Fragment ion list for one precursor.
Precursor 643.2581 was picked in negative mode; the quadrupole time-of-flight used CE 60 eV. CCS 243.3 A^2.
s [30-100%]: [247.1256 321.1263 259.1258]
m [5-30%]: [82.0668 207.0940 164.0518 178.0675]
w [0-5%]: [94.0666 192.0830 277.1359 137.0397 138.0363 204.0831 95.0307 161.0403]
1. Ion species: [2M-H]-
2. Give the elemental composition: C16H19FN2O4
3. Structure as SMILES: O=C(c1ccc(F)cc1)N1CCN(C2(C(=O)O)CCOC2)CC1
